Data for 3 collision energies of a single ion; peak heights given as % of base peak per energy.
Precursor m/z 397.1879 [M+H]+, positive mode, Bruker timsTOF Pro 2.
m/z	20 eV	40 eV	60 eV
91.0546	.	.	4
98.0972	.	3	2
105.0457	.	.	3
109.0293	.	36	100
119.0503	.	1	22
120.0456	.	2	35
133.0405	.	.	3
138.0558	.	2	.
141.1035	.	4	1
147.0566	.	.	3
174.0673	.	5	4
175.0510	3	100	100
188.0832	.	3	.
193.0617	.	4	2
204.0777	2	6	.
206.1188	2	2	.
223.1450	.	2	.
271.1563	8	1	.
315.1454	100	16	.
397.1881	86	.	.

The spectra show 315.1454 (C16H19N4O3+) as the strongest signal at low energy, with 109.0293 (C6H5O2+) taking its place at high energy.
1. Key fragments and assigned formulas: 315.1454 C16H19N4O3+; 175.0510 C9H7N2O2+; 120.0456 C7H6NO+; 109.0293 C6H5O2+
2. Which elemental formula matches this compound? C21H24N4O4
3. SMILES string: Cc1ccc(C(=O)N2CCC(C)(CNC(=O)c3cc(-c4ccc(C)o4)n[nH]3)C2)o1
